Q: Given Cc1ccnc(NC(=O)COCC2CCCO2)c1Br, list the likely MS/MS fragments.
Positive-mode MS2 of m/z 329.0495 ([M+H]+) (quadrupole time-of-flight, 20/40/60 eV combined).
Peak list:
>30% at m/z 198.987,226.982.
5-30% at m/z 85.066,115.076,119.061,169.960,329.050.
<5% at m/z 91.043,93.058,142.950.
